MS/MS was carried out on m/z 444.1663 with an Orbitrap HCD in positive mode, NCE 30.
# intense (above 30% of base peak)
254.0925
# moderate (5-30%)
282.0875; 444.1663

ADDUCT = [M+H]+
NEUTRAL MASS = 443.1594
PRECURSOR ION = C24H22N5O4+
FRAGMENTS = 254.0925 C14H12N3O2+
FORMULA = C24H21N5O4
RDBE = 17
GROUPS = methoxy, benzene ring, pyrazole
NAME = 5-{[3-(3-ETHOXYPHENYL)-1,2,4-OXADIAZOL-5-YL]METHYL}-2-(3-METHOXYPHENYL)-4H,5H-PYRAZOLO[1,5-A]PYRAZIN-4-ONE
SMILES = CCOc1cccc(-c2noc(Cn3ccn4nc(-c5cccc(OC)c5)cc4c3=O)n2)c1
